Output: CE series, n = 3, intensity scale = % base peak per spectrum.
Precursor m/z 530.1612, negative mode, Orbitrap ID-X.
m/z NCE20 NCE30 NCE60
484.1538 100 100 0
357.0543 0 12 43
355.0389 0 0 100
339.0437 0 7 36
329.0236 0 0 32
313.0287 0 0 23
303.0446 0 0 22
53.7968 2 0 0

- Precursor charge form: [M+HCOO]-
- Give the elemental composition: C24H25ClFN5O3
- Putative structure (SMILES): N1(CCCOc2cc3ncnc(Nc4ccc(F)c(Cl)c4)c3cc2NC(=O)C=C)CCOCC1
- What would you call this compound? Canertinib
